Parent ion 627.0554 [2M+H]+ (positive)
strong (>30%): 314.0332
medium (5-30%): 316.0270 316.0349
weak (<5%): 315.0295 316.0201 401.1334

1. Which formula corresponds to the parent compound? C13H12FNO3S2
2. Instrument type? Bruker timsTOF Pro 2
3. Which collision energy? 20 eV
4. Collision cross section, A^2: 226.6
